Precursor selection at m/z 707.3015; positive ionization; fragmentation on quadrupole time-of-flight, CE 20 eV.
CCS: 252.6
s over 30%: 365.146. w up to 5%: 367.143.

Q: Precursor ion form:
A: [2M+Na]+
Q: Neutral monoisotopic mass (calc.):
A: 342.1555
Q: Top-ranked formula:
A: C17H21F3N2O2
